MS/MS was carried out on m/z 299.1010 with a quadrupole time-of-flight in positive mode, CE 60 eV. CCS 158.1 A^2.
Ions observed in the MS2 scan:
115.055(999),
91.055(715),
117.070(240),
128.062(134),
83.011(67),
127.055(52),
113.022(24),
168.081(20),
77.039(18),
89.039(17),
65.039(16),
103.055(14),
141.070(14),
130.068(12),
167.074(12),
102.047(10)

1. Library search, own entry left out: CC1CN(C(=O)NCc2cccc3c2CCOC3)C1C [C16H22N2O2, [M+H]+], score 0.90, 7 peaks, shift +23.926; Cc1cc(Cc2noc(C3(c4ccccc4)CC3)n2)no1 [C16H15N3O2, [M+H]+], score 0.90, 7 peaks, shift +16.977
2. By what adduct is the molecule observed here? [M+H]+
3. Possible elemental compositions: C9H11FN8O3 (-0.3 ppm), C11H23ClN2OS2 (-1.0 ppm), C14H13F3N2O2 (+2.7 ppm), C13H24Cl2OS (+4.1 ppm), C9H14ClF3N6 (+5.6 ppm); 45 CHNOPSFCl formulas within 10 ppm
4. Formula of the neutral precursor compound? C14H13F3N2O2
5. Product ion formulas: 117.070 C9H9+, 115.055 C9H7+, 91.055 C7H7+, 83.011 C2H2F3+
6. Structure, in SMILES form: FC(F)(F)COCc1noc(C2(c3ccccc3)CC2)n1
